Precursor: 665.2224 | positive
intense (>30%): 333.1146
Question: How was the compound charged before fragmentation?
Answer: [2M+H]+
Question: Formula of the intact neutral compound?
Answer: C19H13FN4O
Question: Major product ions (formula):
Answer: 333.1146 C19H14FN4O+
Question: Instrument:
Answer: Bruker timsTOF Pro 2
Question: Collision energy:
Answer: 20 eV
Question: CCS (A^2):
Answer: 249.2
